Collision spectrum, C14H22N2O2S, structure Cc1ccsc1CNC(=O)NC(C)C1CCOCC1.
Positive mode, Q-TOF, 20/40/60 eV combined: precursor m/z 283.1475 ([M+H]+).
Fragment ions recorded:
STRONG [above 30% of base peak] | 111.0268
MEDIUM [5-30%] | 113.0964, 156.1027
WEAK [below 5%] | 95.0859, 130.1229, 77.0388
